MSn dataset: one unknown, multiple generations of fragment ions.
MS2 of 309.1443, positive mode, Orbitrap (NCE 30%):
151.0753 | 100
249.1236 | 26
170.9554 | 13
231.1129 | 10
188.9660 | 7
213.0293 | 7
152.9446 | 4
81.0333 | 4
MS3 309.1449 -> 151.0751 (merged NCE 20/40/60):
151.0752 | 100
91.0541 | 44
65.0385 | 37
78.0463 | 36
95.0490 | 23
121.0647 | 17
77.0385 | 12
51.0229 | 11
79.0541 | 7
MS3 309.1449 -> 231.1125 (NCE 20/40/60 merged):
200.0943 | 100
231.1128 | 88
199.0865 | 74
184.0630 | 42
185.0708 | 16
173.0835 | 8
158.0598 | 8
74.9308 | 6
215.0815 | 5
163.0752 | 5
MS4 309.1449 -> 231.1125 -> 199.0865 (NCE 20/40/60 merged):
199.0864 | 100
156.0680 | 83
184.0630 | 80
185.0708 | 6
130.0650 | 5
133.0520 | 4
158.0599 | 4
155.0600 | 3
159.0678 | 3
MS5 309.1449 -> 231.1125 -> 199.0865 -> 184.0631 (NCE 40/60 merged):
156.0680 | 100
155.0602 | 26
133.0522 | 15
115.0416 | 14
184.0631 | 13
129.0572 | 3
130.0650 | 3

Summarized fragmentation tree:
C15H21N2O5+ -(C6H10N2O3)-> C9H11O2+
C15H21N2O5+ -(C2H6O3)-> C13H15N2O2+ -(CH4O)-> C12H11N2O+ -(CH3)-> C11H8N2O+
Which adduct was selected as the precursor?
[M+H]+
Determine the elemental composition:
C15H20N2O5
Proposed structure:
COc1cc(CN2CCNC(=O)C2CC(=O)O)cc(OC)c1
